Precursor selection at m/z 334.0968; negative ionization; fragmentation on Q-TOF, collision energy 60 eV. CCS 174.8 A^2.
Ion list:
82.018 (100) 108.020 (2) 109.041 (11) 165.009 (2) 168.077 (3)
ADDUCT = [M-H]-
FORMULA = C16H18ClN3O3
SMILES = N(C(=O)Cc1cccc(C)c1Cl)C1COCC1Oc1cn[nH]c1
